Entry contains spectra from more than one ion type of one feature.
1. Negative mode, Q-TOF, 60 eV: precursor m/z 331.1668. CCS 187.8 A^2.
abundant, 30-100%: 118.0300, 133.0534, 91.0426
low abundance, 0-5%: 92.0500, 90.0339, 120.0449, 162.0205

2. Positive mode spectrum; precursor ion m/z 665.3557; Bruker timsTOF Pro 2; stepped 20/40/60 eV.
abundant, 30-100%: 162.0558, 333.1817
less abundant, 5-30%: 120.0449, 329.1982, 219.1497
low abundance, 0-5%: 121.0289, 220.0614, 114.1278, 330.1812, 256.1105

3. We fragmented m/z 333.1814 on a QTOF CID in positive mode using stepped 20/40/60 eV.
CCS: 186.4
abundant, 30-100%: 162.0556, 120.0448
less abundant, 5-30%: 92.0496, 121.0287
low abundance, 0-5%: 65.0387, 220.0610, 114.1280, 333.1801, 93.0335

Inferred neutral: 332.1741 from 331.1668 as [M-H]-; 332.1742 from 665.3557 as [2M+H]+; 332.1741 from 333.1814 as [M+H]+
Formula	C18H24N2O4
Fragments	from the [M-H]- precursor, 133.0534 C8H7NO-; 118.0300 C7H4NO-; 91.0426 C6H5N-
Smiles	C(C)C1CCCCN1C(=O)COC(=O)c1ccc(NC(C)=O)cc1
